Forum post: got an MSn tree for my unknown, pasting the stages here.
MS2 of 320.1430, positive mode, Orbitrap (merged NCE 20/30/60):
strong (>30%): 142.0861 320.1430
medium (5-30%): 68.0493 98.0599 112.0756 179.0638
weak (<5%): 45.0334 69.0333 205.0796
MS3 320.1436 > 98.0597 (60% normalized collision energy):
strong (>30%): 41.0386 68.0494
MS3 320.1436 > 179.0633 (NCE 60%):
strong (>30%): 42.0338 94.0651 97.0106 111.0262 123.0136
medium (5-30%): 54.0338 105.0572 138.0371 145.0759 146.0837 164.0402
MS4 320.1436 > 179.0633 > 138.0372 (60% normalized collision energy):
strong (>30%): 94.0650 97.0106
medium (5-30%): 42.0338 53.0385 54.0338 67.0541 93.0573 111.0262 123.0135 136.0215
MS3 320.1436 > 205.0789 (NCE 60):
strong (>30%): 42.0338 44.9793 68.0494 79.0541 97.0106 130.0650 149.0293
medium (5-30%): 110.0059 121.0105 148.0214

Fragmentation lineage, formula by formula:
C16H22N3O2S+ -(C11H14N2OS)-> C5H8NO+
C16H22N3O2S+ -(C7H11NO2)-> C9H11N2S+ -(C2H3N)-> C7H8NS+
C16H22N3O2S+ -(C5H9NO2)-> C11H13N2S+
What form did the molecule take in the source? [M+H]+. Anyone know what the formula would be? C16H21N3O2S. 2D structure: n1(CCNC(=O)C2CCOC2)nc(C)c(-c2cccs2)c1C. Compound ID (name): N-{2-[3,5-dimethyl-4-(thiophen-2-yl)-1H-pyrazol-1-yl]ethyl}oxolane-3-carboxamide.
